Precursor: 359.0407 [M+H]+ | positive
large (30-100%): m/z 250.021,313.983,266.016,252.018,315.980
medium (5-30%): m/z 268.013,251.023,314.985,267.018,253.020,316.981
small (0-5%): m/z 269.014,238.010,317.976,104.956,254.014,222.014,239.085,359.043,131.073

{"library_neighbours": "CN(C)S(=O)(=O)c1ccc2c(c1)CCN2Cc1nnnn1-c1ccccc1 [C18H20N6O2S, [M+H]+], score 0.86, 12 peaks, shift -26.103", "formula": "C13H15ClN4O2S2", "fragments": "313.983 C11H9ClN3O2S2+, 250.021 C11H9ClN3S+", "neutral_losses": "C2H7N (dimethylamine or ethylamine) to 313.983", "rdbe": "8", "groups": "aniline nitrogen, sulfonamide, benzene ring, aryl chloride", "smiles": "CN(C)S(=O)(=O)c1ccc2c(c1)CCN2Cc1nnsc1Cl", "instrument": "Bruker timsTOF Pro 2", "collision_energy": "20 eV", "ccs": "179.6"}
